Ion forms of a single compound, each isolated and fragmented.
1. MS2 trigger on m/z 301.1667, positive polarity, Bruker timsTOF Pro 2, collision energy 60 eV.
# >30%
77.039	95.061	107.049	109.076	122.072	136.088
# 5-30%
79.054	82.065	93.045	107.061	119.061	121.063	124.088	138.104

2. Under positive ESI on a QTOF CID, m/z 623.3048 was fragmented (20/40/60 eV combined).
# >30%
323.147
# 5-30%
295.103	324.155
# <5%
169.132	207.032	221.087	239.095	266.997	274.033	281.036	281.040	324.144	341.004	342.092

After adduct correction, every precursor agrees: 300.1594 from 301.1667 as [M+H]+, 300.1578 from 623.3048 as [2M+Na]+.
1. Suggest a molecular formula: C16H20N4O2
2. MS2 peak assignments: from the [M+H]+ precursor, 136.088 C7H10N3+; 122.072 C6H8N3+; 107.049 C7H7O+; 95.061 C5H7N2+; 77.039 C6H5+
3. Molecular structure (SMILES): CN(Cc1cnc(N(C)C)nc1)C(=O)Cc1ccccc1O
